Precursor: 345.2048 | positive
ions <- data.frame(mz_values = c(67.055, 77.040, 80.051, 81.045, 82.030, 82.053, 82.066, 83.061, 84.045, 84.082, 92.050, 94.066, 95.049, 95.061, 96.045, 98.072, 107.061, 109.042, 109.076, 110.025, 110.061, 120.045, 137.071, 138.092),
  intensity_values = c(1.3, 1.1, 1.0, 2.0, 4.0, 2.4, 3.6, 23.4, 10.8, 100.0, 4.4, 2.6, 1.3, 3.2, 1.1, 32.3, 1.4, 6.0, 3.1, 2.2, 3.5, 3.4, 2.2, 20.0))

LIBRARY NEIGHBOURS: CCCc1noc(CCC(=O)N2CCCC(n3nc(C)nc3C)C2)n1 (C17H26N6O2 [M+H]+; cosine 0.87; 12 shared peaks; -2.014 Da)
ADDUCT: [M+H]+
CANDIDATE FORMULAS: C9H26ClFN10O (+3.4 ppm), C17H24N6O2 (+4.2 ppm), C14H30F2N2O3S (+8.7 ppm); 33 CHNOPSFCl formulas within 10 ppm
FORMULA: C17H24N6O2
DIAGNOSTIC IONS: 84.082 = tetrahydropyridinium (piperidine type)
NAME: 3-(3-cyclopropyl-1,2,4-oxadiazol-5-yl)-1-[3-(3,5-dimethyl-1H-1,2,4-triazol-1-yl)piperidin-1-yl]propan-1-one
SMILES: Cc1nc(C)n(C2CCCN(C(=O)CCc3nc(C4CC4)no3)C2)n1
INSTRUMENT: Bruker timsTOF Pro 2
COLLISION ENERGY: 60 eV
CCS: 176.0
